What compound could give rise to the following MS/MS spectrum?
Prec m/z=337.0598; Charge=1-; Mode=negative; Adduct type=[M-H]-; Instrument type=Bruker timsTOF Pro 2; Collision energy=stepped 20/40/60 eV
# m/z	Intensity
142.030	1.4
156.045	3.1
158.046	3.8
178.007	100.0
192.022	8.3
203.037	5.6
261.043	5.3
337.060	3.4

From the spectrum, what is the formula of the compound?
C15H15ClN2O5
Proposed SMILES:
COCC(NC(=O)COc1ccc(Cl)c2cccnc12)C(=O)O
